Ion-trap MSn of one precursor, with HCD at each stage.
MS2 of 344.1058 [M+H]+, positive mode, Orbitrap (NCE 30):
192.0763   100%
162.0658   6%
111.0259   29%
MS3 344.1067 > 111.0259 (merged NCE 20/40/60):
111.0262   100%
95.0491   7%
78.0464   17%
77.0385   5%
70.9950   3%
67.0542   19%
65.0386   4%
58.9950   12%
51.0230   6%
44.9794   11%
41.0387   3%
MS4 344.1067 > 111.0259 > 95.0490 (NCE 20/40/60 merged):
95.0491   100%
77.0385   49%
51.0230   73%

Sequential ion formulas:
C17H18N3O3S+ -(C11H11N3O3)-> C6H7S+
Q: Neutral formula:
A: C17H17N3O3S
Q: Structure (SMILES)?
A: Cc1ccc(CCc2nc(-c3cc4c([nH]c3=O)CCOC4)no2)s1
